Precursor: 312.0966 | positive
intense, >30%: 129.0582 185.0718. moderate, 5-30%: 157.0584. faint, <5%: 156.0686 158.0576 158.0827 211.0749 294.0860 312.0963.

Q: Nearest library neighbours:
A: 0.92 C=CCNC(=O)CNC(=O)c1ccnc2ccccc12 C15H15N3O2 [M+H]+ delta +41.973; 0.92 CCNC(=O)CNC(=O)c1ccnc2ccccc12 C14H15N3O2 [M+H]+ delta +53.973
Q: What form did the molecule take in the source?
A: [M+H]+
Q: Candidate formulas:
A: C11H22ClN3OS2 (+0.1 ppm), C17H14FN3S (+0.2 ppm), C8H14F5N3O4 (-3.6 ppm), C14H12F3N3O2 (+3.7 ppm), C8H15ClFN7O3 (-5.0 ppm); 50 CHNOPSFCl formulas within 10 ppm
Q: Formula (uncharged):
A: C14H12F3N3O2
Q: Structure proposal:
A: O=C(CNC(=O)c1ccnc2ccccc12)NCC(F)(F)F
Q: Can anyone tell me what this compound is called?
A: 2-[(quinolin-4-yl)formamido]-N-(2,2,2-trifluoroethyl)acetamide
Q: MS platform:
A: Bruker timsTOF Pro 2
Q: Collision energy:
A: 40 eV
Q: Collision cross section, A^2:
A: 172.7
